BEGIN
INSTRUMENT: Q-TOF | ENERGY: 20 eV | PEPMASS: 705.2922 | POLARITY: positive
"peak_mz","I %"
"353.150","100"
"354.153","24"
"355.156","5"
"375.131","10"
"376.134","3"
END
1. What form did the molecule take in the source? [2M+H]+
2. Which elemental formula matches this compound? C20H20N2O4
3. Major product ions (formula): 353.150 C20H21N2O4+
4. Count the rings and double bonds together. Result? 12
